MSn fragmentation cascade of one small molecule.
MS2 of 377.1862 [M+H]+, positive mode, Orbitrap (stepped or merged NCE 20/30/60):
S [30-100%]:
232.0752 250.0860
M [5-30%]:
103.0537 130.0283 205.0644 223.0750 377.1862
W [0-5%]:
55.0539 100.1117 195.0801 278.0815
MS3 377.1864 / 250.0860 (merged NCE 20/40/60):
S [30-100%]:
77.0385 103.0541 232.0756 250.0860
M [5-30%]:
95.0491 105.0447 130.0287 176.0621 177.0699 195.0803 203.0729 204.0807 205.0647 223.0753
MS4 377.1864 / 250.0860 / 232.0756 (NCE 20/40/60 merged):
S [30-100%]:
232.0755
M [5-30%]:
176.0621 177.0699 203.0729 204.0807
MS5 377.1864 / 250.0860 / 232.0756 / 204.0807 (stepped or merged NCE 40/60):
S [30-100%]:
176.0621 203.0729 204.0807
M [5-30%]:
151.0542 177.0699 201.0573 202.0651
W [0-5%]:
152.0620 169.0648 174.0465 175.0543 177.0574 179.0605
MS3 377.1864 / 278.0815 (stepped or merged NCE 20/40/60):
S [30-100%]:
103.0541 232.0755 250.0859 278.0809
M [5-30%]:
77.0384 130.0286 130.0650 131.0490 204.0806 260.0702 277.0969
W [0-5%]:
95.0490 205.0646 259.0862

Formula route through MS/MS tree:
C23H25N2O3+, minus C7H13NO gives C16H12NO2+, minus H2O gives C16H10NO+, minus CO gives C15H10N+
C23H25N2O3+, minus C6H13N gives C17H12NO3+
1. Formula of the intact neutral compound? C23H24N2O3
2. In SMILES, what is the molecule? N(C(=O)C(Cc1ccccc1)N1C(=O)c2ccccc2C1=O)C1CCCCC1
